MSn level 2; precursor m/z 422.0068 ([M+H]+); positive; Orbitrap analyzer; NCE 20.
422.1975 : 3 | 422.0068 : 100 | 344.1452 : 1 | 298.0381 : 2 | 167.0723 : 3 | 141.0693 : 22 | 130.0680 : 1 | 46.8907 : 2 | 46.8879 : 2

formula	C19H12BrN5S
rdbe	16
smiles	Brc1cncc(-c2nnc3sc(Cc4cccc5ccccc45)nn23)c1
